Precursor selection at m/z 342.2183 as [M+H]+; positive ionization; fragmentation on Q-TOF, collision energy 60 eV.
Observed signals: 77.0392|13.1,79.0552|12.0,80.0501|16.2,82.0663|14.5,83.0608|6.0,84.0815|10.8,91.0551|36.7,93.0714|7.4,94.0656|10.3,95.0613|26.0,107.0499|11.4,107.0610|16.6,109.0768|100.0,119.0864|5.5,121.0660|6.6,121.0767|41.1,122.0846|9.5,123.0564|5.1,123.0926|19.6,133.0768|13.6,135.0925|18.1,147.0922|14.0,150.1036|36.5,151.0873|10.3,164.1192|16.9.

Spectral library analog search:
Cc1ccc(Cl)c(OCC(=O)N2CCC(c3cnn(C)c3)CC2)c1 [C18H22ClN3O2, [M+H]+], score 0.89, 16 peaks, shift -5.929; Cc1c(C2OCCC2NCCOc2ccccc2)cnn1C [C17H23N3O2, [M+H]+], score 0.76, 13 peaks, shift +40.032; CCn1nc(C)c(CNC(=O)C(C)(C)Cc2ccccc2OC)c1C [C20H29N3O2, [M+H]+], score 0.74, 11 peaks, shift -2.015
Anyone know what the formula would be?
C20H27N3O2
Is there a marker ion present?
91.0551 = benzyl/tropylium
Molecular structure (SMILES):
CC(C)c1ccc(OCC(=O)N2CCC(c3cnn(C)c3)CC2)cc1
